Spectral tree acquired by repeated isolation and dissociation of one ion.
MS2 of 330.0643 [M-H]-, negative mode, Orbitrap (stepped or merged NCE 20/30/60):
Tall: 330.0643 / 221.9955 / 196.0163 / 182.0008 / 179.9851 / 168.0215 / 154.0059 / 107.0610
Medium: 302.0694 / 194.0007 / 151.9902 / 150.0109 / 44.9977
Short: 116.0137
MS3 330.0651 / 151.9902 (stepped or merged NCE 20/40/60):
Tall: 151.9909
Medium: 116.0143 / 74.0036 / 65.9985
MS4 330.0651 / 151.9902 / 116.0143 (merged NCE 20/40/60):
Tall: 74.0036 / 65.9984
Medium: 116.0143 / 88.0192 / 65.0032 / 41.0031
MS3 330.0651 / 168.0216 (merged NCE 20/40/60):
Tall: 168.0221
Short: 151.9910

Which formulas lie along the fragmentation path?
C16H13ClN3O3-, minus C9H10N2O2 gives C7H3ClNO-, minus ClH gives C7H2NO-
C16H13ClN3O3-, minus C8H6N2O2 gives C8H7ClNO-
{"formula": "C16H14ClN3O3", "smiles": "O1CC(=O)N(CC(=O)Nc2cnccc2C)c2cc(Cl)ccc21"}
